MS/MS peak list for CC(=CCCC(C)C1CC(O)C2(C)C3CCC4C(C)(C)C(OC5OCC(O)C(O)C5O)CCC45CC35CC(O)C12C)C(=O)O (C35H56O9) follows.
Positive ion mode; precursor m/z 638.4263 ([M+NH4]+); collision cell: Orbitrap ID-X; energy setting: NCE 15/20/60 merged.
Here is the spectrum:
Product m/z: 453.337 435.326 95.085 107.085 81.070 133.101 119.085 93.070 289.179 69.070 105.070 271.169 109.101
Rel. Int.: 999 711 186 144 127 114 112 110 107 105 103 99 95
